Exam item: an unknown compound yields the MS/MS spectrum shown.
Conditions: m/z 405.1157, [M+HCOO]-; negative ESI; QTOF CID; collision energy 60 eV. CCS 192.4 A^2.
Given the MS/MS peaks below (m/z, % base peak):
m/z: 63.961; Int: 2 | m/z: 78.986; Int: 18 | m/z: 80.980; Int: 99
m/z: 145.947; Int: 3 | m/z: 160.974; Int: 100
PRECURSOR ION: C16H25N2O6S2-
FRAGMENTS: 160.974 C5H5O2S2-; 80.980 C4HS-; 78.986 CH3O2S-
FORMULA: C15H24N2O4S2
RDBE: 5
NAME: N-[(5-methanesulfonylthiophen-2-yl)methyl]-4-methoxy-4-methylazepane-1-carboxamide
SMILES: COC1(C)CCCN(C(=O)NCc2ccc(S(C)(=O)=O)s2)CC1
